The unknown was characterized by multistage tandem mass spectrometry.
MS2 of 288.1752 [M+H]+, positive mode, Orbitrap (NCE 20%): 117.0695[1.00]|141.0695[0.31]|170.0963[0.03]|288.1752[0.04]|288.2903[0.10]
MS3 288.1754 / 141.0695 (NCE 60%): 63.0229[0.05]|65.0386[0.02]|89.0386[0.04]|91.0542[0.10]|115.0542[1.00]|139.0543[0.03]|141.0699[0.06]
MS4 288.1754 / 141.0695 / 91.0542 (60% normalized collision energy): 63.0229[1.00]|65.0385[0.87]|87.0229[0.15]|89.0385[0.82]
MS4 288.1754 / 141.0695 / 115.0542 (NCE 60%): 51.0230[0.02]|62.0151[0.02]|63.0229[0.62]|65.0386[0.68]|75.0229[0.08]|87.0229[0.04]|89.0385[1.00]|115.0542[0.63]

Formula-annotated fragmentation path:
C21H22N+, minus C10H13N gives C11H9+, minus C4H2 gives C7H7+
C21H22N+, minus C10H13N gives C11H9+, minus C2H2 gives C9H7+
Q: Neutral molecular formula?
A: C21H21N
Q: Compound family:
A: Naphthalenes
Q: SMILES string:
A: c1cccc2c(CN(C)CC=Cc3ccccc3)cccc12
Q: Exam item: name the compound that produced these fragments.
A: Naftifine
